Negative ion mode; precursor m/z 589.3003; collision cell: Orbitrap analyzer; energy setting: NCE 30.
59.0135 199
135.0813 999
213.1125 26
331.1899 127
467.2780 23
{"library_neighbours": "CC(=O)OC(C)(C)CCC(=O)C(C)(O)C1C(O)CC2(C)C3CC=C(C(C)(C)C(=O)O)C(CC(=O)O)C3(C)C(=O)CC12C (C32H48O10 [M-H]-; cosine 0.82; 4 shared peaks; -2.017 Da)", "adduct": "[M-H]-", "neutral_mass": "590.3091", "formula": "C32H46O10", "precursor_ion": "C32H45O10-", "fragments": "331.1899 C20H27O4-; 135.0813 C9H11O-; 59.0135 C2H3O2-", "class": "Prenol lipids / Triterpenoids", "smiles": "CC(=O)OC(C)(C)C=CC(=O)C(C)(O)C1C(O)CC2(C)C3CC=C(C(C)(C)C(=O)O)C(CC(=O)O)C3(C)C(=O)CC12C"}
